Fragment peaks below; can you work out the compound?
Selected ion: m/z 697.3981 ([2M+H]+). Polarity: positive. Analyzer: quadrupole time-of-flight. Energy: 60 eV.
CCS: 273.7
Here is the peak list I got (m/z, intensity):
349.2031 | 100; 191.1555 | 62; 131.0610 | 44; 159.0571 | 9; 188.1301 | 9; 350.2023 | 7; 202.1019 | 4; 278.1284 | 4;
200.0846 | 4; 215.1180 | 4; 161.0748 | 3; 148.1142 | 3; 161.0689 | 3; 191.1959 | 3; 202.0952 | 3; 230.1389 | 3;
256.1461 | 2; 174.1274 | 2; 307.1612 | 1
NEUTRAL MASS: 348.1950
FORMULA: C21H24N4O
GROUPS: amide; aniline nitrogen; benzene ring; pyridine; piperazine
SMILES: CCC1CN(c2ccccc2)CCN1C(=O)Cc1c[nH]c2ncccc12
NAME: 1-(2-ethyl-4-phenylpiperazin-1-yl)-2-{1H-pyrrolo[2,3-b]pyridin-3-yl}ethan-1-one
